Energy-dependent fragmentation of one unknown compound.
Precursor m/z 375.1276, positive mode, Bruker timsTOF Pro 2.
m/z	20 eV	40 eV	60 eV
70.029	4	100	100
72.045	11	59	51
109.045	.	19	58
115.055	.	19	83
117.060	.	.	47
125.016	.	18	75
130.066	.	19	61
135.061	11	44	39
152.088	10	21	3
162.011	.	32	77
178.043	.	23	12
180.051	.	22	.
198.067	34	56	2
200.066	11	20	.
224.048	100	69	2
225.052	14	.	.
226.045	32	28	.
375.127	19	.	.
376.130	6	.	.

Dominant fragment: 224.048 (C11H11ClNO2+) at low energy, 70.029 (C3H4NO+) at high energy.
What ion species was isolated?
[M+H]+
Major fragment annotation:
224.048 C11H11ClNO2+, 198.067 C10H13ClNO+, 152.088 C9H11FN+, 135.061 C9H8F+, 130.066 C9H8N+, 109.045 C7H6F+, 72.045 C3H6NO+, 70.029 C3H4NO+
Composition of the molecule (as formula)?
C20H20ClFN2O2
What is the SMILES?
O=C(NC1CC1c1cccc(F)c1)N1CCOC(c2ccc(Cl)cc2)C1
Which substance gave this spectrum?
2-(4-chlorophenyl)-N-[2-(3-fluorophenyl)cyclopropyl]morpholine-4-carboxamide
